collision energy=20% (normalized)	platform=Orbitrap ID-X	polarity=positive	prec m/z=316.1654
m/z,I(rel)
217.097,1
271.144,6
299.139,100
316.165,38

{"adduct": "[M+H]+", "formula": "C17H21N3O3", "precursor_ion": "C17H22N3O3+", "fragments": "299.139 C17H19N2O3+; 271.144 C16H19N2O2+", "neutral_losses": "H3N (ammonia) to 299.139, CH3NO (formamide (or NH3 + CO)) to 271.144", "smiles": "NC(=O)C1CCN(C2CC(=O)N(Cc3ccccc3)C2=O)CC1"}
